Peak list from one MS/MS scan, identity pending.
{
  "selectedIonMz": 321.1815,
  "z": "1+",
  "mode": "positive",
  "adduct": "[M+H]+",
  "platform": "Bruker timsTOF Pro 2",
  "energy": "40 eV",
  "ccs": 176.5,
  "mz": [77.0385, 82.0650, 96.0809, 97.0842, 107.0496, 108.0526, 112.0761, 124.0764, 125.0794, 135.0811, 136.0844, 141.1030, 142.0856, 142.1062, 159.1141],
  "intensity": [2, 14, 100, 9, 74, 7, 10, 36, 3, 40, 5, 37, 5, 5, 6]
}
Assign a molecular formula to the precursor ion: C17H25N2O4+
Propose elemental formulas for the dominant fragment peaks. 159.1141 C7H15N2O2+; 141.1030 C7H13N2O+; 135.0811 C9H11O+; 124.0764 C7H10NO+; 112.0761 C6H10NO+; 107.0496 C7H7O+; 96.0809 C6H10N+; 82.0650 C5H8N+
Name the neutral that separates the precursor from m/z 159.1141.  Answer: C10H10O2
Do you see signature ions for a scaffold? 107.0496 = hydroxybenzyl, 77.0385 = phenyl
Which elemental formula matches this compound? C17H24N2O4
Substructure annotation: amide; alcohol; benzene ring; piperidine
Give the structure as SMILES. CCOc1ccc(CC(=O)N2CCCC(O)(CC(N)=O)C2)cc1
